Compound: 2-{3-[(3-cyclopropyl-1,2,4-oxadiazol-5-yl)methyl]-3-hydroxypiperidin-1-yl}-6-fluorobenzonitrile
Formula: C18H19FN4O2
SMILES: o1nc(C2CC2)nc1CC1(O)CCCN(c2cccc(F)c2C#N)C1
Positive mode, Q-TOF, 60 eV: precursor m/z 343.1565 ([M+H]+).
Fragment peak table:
strong (>30%): 215.0985 200.0750 199.0672 147.0363
medium (5-30%): 213.0833 198.0719 188.0883 187.0669 186.0596 185.0647 174.0720 173.0515 149.0513
weak (<5%): 179.0608 175.0680 134.0402
Ion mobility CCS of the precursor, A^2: 173.9
